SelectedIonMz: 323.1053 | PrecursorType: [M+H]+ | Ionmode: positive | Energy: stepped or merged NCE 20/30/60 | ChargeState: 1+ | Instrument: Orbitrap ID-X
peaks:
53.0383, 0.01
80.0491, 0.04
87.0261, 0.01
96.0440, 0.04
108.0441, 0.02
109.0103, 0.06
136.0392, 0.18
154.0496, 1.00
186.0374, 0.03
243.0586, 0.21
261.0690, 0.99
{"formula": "C15H18N2O4S", "fragments": "261.0690 C13H13N2O2S+; 243.0586 C13H11N2OS+; 136.0392 C7H6NO2+", "smiles": "c1(=O)c(C(=O)NCC(OCCO)c2cccs2)cccn1C"}
